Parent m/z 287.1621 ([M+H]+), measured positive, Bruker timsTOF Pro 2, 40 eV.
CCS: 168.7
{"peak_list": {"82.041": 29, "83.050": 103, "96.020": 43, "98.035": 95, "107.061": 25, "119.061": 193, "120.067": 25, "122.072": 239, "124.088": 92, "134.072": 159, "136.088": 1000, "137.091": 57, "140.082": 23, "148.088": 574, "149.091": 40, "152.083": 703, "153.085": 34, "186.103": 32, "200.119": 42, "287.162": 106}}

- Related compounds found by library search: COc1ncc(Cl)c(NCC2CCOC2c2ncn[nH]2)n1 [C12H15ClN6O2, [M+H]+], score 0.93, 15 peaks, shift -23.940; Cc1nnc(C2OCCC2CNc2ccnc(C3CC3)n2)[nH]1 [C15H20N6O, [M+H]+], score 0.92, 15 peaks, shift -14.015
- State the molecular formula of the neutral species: C14H18N6O
- Major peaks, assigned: 152.083 C7H10N3O+; 148.088 C8H10N3+; 136.088 C7H10N3+; 134.072 C7H8N3+; 122.072 C6H8N3+; 119.061 C7H7N2+; 98.035 C3H4N3O+; 83.050 C5H7O+
- What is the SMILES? c1cc(NCC2CCOC2c2ncn[nH]2)nc(C2CC2)n1
